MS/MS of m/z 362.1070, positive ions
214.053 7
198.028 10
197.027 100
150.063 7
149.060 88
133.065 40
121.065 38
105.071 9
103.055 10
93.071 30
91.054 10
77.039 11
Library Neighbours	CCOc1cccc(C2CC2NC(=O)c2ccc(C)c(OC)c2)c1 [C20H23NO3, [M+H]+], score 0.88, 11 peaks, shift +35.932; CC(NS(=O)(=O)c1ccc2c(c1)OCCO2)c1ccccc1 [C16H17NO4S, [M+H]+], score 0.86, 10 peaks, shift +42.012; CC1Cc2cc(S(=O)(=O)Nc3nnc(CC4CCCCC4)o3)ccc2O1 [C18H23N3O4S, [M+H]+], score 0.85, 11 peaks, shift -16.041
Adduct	[M+H]+
Formula	C18H19NO5S
Smiles	CC1Cc2cc(S(=O)(=O)NCc3ccccc3CC(=O)O)ccc2O1
Instrument	Bruker timsTOF Pro 2
Collision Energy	stepped 20/40/60 eV
Ccs	183.9
